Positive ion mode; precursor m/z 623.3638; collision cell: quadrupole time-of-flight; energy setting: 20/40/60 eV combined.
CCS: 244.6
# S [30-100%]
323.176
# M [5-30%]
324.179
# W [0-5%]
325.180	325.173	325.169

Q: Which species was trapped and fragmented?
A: [2M+Na]+
Q: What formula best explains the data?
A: C15H28N2O2S
Q: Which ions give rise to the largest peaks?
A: 323.176 C15H28N2NaO2S+
